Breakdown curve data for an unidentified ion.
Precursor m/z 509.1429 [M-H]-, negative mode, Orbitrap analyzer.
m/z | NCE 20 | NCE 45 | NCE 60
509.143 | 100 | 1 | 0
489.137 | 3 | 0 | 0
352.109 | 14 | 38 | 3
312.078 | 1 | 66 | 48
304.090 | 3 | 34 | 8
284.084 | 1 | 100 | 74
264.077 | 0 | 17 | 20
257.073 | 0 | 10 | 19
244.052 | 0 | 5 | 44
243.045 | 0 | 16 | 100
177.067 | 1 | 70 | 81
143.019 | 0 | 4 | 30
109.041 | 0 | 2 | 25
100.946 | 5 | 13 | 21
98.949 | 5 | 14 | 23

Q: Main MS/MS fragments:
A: 304.090 C18H11FN3O-; 284.084 C15H11FN3O2-; 264.077 C15H10N3O2-; 257.073 C14H10FN2O2-; 244.052 C12H7FN3O2-; 177.067 C9H9N2O2-; 109.041 C5H5N2O-
Q: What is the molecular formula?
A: C26H21F3N4O4
Q: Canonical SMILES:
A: c1cnc(NC(=O)C2CC2)cc1Oc1cc(F)c(NC(=O)C2(C(=O)Nc3ccc(F)cc3)CC2)cc1F
Q: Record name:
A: Altiratinib
